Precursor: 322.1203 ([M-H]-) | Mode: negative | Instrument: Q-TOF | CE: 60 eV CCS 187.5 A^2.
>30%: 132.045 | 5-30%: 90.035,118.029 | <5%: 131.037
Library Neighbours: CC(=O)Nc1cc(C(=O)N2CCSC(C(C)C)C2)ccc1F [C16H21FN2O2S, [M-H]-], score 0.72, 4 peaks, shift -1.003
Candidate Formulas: C10H19ClFN7O2 (+0.9 ppm), C18H17N3O3 (+1.8 ppm), C15H21ClF3NO (+3.7 ppm); 42 CHNOPSFCl formulas within 10 ppm
Formula: C18H17N3O3
Precursor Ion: C18H16N3O3-
Fragments: 132.045 C8H6NO-; 118.029 C7H4NO-; 90.035 C6H4N-
Groups: amide, benzene ring, pyridine, furan
Smiles: CCNC(=O)c1cccc(NC(=O)c2cc3nc(C)ccc3o2)c1
